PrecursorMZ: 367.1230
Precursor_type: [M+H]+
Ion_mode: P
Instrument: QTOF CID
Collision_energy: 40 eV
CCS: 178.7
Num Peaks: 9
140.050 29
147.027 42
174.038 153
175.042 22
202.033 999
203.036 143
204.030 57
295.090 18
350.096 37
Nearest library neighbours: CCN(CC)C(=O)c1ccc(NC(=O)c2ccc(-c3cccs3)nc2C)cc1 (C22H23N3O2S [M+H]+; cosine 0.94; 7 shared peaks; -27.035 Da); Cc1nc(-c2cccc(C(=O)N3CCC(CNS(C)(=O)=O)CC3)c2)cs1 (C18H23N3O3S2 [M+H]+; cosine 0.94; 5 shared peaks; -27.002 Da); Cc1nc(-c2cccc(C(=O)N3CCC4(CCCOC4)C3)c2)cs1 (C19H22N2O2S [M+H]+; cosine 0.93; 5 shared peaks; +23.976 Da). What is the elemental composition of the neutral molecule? C19H18N4O2S. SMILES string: Cc1nc(-c2cccs2)ccc1C(=O)Nc1ccc(CNC(N)=O)cc1. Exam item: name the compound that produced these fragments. N-{4-[(carbamoylamino)methyl]phenyl}-2-methyl-6-(thiophen-2-yl)pyridine-3-carboxamide.
